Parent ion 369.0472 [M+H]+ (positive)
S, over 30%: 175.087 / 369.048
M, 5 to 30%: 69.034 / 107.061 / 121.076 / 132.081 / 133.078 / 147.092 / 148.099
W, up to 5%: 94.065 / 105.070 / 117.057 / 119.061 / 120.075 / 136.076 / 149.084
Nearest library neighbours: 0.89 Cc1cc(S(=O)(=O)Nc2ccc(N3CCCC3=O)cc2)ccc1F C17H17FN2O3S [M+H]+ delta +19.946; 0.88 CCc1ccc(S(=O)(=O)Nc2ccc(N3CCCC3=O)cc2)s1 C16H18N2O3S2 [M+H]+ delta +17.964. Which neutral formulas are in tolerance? C16H14ClFN2O3S (+0.4 ppm), C16H8N4O7 (+1.7 ppm), C8H19Cl2FN6OS2 (-6.4 ppm), C10H13ClN4O9 (+7.7 ppm); 179 CHNOPSFCl formulas within 10 ppm. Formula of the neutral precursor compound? C16H14ClFN2O3S. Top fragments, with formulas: 147.092 C9H11N2+; 132.081 C9H10N+; 121.076 C7H9N2+; 107.061 C6H7N2+; 69.034 C4H5O+. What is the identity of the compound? 3-chloro-4-fluoro-N-[4-(2-oxopyrrolidin-1-yl)phenyl]benzene-1-sulfonamide. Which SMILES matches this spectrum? c1(S(=O)(=O)Nc2ccc(N3CCCC3=O)cc2)ccc(F)c(Cl)c1. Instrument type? Bruker timsTOF Pro 2. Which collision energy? stepped 20/40/60 eV. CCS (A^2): 186.3.
